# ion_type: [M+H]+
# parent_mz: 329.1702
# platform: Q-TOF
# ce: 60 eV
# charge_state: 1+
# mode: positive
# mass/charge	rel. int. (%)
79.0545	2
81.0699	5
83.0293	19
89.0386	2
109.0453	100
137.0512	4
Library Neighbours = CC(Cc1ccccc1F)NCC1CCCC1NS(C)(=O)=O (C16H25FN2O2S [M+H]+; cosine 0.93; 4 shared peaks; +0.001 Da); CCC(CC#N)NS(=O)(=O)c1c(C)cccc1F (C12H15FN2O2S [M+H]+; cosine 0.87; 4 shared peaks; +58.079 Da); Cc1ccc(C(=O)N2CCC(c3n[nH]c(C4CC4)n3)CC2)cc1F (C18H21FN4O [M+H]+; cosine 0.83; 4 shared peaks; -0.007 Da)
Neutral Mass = 328.1621
Formula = C16H25FN2O2S
Fragments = 109.0453 C7H6F+; 81.0699 C6H9+
Smiles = Cc1cc(S(=O)(=O)NC2CC(C)(C)NC(C)(C)C2)ccc1F
